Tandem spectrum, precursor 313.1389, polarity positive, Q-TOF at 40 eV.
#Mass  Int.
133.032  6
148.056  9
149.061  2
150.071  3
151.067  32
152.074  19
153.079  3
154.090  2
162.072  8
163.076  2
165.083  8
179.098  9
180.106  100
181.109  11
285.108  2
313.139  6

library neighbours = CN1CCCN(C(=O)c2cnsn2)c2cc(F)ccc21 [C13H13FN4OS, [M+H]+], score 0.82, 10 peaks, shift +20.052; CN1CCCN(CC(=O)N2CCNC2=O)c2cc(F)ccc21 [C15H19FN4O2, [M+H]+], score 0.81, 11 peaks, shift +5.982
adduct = [M+H]+
candidate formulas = C13H26FO3PS (-2.6 ppm), C15H21FN2O2S (+2.7 ppm), C14H26ClFO2S (-3.2 ppm), C13H23F2O4P (+4.6 ppm), C12H19F3N2O4 (+6.2 ppm); 39 CHNOPSFCl formulas within 10 ppm
formula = C15H21FN2O2S
fragments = 179.098 C10H12FN2+, 165.083 C9H10FN2+, 162.072 C10H9FN+, 151.067 C8H8FN2+, 148.056 C9H7FN+
groups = sulfone, aniline nitrogen, benzene ring, aryl fluoride
name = 3-[(8-fluoro-5-methyl-2,3,4,5-tetrahydro-1H-1,5-benzodiazepin-1-yl)methyl]-1lambda6-thiolane-1,1-dione
smiles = c12ccc(F)cc1N(CC1CCS(=O)(=O)C1)CCCN2C
